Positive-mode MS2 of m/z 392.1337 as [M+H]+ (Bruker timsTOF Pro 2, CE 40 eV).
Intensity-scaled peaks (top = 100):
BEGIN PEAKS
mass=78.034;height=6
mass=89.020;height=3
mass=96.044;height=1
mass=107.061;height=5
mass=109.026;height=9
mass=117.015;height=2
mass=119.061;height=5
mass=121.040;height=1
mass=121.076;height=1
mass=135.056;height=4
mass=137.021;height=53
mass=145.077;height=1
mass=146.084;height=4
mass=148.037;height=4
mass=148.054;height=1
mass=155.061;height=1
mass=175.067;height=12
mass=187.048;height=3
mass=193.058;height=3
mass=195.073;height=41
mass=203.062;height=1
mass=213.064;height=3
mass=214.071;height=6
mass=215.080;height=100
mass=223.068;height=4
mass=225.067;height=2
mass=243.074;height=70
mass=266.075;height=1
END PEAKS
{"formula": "C18H16F3N5O2", "smiles": "COc1ncccc1-c1noc(C2(C(F)(F)F)CCN(c3ccccn3)C2)n1"}
